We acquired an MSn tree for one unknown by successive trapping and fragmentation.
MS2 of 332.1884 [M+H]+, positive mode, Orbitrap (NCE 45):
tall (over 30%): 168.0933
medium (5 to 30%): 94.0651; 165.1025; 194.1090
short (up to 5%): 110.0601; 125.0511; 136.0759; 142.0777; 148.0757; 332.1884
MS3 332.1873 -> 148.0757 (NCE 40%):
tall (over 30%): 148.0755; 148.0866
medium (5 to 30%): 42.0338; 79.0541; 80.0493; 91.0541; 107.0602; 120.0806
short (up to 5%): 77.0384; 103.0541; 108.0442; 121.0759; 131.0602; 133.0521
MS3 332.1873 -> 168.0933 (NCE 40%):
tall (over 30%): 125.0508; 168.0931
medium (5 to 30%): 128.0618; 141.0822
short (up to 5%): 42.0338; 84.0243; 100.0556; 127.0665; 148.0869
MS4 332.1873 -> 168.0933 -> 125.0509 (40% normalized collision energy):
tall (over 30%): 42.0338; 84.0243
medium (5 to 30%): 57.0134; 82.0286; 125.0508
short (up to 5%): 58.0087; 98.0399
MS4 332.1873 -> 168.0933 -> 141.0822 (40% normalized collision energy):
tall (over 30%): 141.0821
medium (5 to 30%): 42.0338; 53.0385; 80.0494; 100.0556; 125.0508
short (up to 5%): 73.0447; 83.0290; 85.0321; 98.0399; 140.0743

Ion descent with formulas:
C17H23FN5O+ -(C8H13FN4)-> C9H10NO+
C17H23FN5O+ -(C9H12N2O)-> C8H11FN3+ -(C2H5N)-> C6H6FN2+
C17H23FN5O+ -(C9H12N2O)-> C8H11FN3+ -(CHN)-> C7H10FN2+
Which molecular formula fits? C17H22FN5O. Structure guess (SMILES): Cc1nc(C)c(F)c(N2CCN(Cc3ccn(C)c(=O)c3)CC2)n1.
